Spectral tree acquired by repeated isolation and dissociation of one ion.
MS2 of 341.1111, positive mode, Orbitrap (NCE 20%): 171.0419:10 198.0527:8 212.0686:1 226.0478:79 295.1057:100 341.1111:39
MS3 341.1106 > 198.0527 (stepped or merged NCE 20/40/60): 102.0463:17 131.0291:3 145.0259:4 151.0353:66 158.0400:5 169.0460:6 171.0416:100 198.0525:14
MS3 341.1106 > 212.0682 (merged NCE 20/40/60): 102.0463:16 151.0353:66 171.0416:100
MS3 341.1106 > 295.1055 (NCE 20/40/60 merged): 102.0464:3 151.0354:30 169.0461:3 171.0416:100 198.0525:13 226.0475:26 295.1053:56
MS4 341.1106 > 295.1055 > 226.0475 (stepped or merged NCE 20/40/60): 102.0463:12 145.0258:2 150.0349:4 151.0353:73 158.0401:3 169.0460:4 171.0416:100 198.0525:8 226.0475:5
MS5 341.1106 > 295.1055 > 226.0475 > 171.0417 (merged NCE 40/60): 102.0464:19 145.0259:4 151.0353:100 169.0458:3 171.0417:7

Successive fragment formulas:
C16H16F3N2O3+ -(C6H9NO3)-> C10H7F3N+
C16H16F3N2O3+ -(CH2O2)-> C15H14F3N2O+ -(C4H7N)-> C11H7F3NO+ -(C2HNO)-> C9H6F3+
Precursor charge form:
[M+H]+
Give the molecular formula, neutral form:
C16H15F3N2O3
Output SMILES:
C(=O)(O)C1CCCN1Cc1coc(-c2ccccc2C(F)(F)F)n1
